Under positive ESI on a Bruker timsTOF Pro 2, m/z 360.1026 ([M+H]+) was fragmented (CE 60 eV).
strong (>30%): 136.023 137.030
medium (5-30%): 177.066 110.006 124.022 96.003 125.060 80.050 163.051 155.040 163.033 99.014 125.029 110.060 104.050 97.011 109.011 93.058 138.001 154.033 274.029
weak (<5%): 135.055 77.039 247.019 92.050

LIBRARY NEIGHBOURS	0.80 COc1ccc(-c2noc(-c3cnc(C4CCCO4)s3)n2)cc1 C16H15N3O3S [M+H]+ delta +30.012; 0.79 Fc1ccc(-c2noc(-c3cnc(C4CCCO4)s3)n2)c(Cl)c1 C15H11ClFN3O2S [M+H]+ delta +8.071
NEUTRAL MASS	359.0940
CANDIDATE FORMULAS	C14H24ClF2NOS2 (-0.7 ppm), C17H14F5NO2 (+2.4 ppm), C17H17N3O4S (+3.7 ppm), C9H18F5N3O4S (+4.2 ppm), C14H19ClFN5OS (-8.3 ppm); 102 CHNOPSFCl formulas within 10 ppm
FORMULA	C17H17N3O4S
SMILES	COc1ccc(-c2noc(-c3cnc(C4CCCO4)s3)n2)cc1OC
